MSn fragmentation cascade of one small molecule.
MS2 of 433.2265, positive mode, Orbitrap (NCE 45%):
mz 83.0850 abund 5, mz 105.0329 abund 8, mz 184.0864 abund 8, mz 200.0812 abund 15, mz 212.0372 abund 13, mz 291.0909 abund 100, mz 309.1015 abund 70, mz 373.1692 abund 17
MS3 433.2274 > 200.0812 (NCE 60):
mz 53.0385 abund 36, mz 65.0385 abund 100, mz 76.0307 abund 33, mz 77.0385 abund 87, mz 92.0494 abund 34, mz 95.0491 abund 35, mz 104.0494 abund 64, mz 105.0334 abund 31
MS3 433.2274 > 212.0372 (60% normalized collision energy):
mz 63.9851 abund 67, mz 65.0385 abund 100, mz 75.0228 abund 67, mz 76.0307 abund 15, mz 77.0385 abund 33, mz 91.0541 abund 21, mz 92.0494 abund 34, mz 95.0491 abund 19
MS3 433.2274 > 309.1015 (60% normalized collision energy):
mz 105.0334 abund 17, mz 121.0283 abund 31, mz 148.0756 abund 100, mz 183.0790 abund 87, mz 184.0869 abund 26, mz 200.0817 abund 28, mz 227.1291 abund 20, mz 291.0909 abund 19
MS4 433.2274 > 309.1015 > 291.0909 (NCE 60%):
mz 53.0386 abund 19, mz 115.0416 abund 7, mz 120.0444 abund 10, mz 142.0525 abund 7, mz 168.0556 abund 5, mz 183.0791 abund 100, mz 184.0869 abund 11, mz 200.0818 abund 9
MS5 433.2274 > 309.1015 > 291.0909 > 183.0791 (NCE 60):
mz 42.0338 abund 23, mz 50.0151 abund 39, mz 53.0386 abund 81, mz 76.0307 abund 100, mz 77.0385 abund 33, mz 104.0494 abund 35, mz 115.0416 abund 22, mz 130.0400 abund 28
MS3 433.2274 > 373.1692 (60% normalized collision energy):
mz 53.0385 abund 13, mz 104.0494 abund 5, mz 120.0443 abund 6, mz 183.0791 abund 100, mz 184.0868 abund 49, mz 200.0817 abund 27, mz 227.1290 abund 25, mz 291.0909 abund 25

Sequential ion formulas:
C22H33N4O3S+ -(C11H23NO2S)-> C11H10N3O+
C22H33N4O3S+ -(C13H23N3)-> C9H10NO3S+
C22H33N4O3S+ -(C9H16)-> C13H17N4O3S+ -(H2O)-> C13H15N4O2S+ -(C2H6NO2S)-> C11H9N3+
C22H33N4O3S+ -(C3H8O)-> C19H25N4O2S+
{"adduct": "[M+H]+", "formula": "C22H32N4O3S", "smiles": "CCN(C1CCCCC1)S(=O)(=O)c1ccc(C(=O)Nc2cc(C)nn2C(C)C)cc1"}
